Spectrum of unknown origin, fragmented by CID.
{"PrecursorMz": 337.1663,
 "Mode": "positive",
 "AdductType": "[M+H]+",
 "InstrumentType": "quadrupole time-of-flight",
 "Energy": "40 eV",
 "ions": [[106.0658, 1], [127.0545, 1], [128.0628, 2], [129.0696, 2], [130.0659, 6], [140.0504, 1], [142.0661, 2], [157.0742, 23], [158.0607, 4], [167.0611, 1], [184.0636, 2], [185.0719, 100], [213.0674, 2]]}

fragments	185.0719 C11H9N2O+
formula	C19H20N4O2
smiles	c1(=O)ccc(-c2ccccc2)nn1CC(=O)NCC1(C#N)CCCC1
name	N-[(1-cyanocyclopentyl)methyl]-2-(6-oxo-3-phenyl-1,6-dihydropyridazin-1-yl)acetamide
